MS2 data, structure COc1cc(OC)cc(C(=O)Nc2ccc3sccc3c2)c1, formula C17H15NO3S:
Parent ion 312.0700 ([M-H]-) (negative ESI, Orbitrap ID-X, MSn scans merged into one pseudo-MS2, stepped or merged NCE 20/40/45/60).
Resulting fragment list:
312.0697:999[C17H14NO3S-] 174.0017:454[C9H4NOS-] 122.0371:301[C7H6O2-] 95.0135:198 296.0384:152[C16H10NO3S-] 297.0461:129[C16H11NO3S-] 41.9983:128[CNO-] 253.0201:53[C14H7NO2S-] 65.0033:52 41.0031:51 281.0150:50[C15H7NO3S-] 67.0187:47 123.0085:43 49.0083:36 138.0315:32 148.0217:25[C8H6NS-]
